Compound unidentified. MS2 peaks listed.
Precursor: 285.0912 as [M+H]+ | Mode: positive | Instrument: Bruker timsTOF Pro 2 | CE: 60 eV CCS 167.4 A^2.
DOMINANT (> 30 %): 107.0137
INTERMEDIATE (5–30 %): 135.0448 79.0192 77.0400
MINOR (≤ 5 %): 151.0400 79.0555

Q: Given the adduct [M+H]+, what is the neutral mass? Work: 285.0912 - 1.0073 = 284.0839 Da.
Taking C12H16N2O4S from the 41 candidates at 10 ppm (+3.0 ppm error, RDBE 6).
Fragment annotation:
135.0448 C8H7O2+, loss of C4H10N2O2S
107.0137 C6H3O2+, loss of C6H14N2O2S
79.0192 C5H3O+, loss of C7H14N2O3S
77.0400 C6H5+, loss of C6H12N2O4S; phenyl
Assign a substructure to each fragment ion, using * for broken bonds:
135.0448 *c1ccc2c(c1)OCCO2
The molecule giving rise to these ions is NC1CCN(S(=O)(=O)c2ccc3c(c2)OCCO3)C1 (C12H16N2O4S).
